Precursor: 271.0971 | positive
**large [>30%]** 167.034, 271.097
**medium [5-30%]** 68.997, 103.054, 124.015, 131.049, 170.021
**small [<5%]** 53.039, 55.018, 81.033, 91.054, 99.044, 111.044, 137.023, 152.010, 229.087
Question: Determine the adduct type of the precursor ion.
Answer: [M+H]+
Question: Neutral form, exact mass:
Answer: 270.0892
Question: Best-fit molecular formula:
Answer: C16H14O4
Question: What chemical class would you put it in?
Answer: Phenylpropanoids and polyketides > Flavonoids > O-methylated flavonoids
Question: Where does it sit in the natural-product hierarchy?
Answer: Shikimates and Phenylpropanoids > Flavonoids > Flavanones
Question: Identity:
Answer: Alpinetin
Question: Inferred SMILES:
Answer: COc1cc(O)cc2c1C(=O)CC(c1ccccc1)O2
Question: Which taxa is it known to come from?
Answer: Boesenbergia rotunda, Alpinia mutica, Mikania micrantha, Etlingera elatior and others
Question: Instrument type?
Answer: Orbitrap ID-X
Question: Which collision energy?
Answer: NCE 20/45/60 merged
